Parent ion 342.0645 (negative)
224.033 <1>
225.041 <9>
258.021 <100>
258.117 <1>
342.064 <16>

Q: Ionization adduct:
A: [M-H]-
Q: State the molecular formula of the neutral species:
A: C13H12F3N5OS
Q: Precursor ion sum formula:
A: C13H11F3N5OS-
Q: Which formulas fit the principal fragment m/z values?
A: 258.021 C11H7F3NOS-
Q: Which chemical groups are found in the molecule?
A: lactam; thioether; benzene ring; trifluoromethyl
Q: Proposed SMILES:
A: Cn1nnnc1SC1CCN(c2ccc(C(F)(F)F)cc2)C1=O
Q: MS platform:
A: Bruker timsTOF Pro 2
Q: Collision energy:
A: 20 eV
Q: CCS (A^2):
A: 172.2
